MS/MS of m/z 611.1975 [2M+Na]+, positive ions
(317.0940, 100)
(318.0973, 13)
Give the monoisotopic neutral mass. 294.1038. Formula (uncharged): C14H18N2O3S. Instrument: Bruker timsTOF Pro 2. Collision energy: stepped 20/40/60 eV. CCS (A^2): 245.5.
